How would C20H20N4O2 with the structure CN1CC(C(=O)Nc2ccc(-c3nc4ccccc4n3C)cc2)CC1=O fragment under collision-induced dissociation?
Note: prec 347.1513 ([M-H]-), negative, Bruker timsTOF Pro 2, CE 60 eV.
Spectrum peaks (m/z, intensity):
- 180.069 | 15
- 206.071 | 5 (C13H8N3-)
- 207.080 | 100
- 222.103 | 3 (C14H12N3-)
- 234.067 | 6 (C14H8N3O-)
